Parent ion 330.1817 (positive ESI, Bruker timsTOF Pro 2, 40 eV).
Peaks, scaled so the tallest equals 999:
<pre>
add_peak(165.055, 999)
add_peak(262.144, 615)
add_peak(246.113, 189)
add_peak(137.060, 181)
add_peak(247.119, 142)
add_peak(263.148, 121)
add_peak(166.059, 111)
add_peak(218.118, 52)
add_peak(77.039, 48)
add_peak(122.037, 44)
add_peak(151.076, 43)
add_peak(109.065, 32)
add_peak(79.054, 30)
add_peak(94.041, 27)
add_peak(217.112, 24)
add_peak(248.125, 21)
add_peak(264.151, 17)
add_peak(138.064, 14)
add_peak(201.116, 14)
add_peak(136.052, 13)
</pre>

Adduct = [M+H]+
Neutral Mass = 329.1739
Fragments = 262.144 C15H20NO3+; 246.113 C14H16NO3+; 165.055 C9H9O3+
Diagnostic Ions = 77.039 = phenyl
Formula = C18H23N3O3
Rdbe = 9
Groups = amide; methoxy; benzene ring; piperidine; pyrazole
Smiles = COc1ccc(C(=O)N2CCCCC2Cn2cccn2)cc1OC
